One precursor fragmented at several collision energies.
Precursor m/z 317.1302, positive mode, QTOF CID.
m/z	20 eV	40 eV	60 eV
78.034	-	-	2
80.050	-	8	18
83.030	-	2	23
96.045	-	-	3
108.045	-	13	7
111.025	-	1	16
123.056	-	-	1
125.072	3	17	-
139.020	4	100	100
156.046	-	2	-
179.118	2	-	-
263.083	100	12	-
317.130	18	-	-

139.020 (C7H4FO2+) becomes the base peak at high energy, while 263.083 (C13H12FN2O3+) holds that role at low energy.
Anyone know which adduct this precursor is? [M+H]+. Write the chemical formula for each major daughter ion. 263.083 C13H12FN2O3+; 139.020 C7H4FO2+; 111.025 C6H4FO+; 83.030 C5H4F+. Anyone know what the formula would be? C17H17FN2O3. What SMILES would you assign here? O=C(NCc1ccnc(OCC2CC2)c1)c1ccc(O)cc1F.
